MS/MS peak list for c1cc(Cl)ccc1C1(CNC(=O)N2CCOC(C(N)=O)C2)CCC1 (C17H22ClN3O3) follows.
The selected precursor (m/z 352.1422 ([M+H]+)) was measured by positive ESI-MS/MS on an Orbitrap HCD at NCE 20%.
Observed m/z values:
mz = { 86.060,129.066,131.081,174.087,179.062,307.121,352.142 };
intensity = { 143,59,1000,59,40,81,211 };
label = ["C4H8NO+","C5H9N2O2+","C5H11N2O2+","C6H12N3O3+","C11H12Cl+","C16H20ClN2O2+","C17H23ClN3O3+"]
